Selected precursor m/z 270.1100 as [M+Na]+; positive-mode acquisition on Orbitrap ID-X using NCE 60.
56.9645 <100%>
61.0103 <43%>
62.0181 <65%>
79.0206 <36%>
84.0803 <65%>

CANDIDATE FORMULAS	C14H17NO3 (-0.3 ppm), C7H17N7OS (-3.0 ppm), C9H18ClN5O (+3.2 ppm), C8H18N5O2P (+3.9 ppm); 6 CHNOPSFCl formulas within 5 ppm
FORMULA	C14H17NO3
FRAGMENTS	84.0803 C5H10N+
GROUPS	carboxylic acid, amide, benzene ring, piperidine
NAME	1-(4-METHYLBENZOYL)PIPERIDINE-2-CARBOXYLIC ACID
SMILES	Cc1ccc(C(=O)N2CCCCC2C(=O)O)cc1
